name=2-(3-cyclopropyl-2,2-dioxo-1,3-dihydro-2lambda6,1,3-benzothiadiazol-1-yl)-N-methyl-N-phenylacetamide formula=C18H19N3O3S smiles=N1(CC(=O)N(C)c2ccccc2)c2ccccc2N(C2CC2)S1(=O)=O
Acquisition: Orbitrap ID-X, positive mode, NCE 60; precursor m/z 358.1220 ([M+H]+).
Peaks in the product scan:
42.0337 7 = C2H4N+; 79.0538 4 = C6H7+; 91.0539 36 = C7H7+; 92.0492 8 = C6H6N+; 104.0492 3 = C7H6N+; 106.0648 3 = C7H8N+; 118.0649 5 = C8H8N+; 119.0602 21 = C7H7N2+; 120.0806 100 = C8H10N+; 130.0649 9 = C9H8N+; 131.0602 56 = C8H7N2+; 132.0681 3 = C8H8N2+; 132.0805 3 = C9H10N+; 144.0680 4 = C9H8N2+; 145.0760 5 = C9H9N2+; 146.0837 3 = C9H10N2+; 148.0756 17 = C9H10NO+; 159.0553 4 = C9H7N2O+; 159.0916 90 = C10H11N2+; 266.1299 6
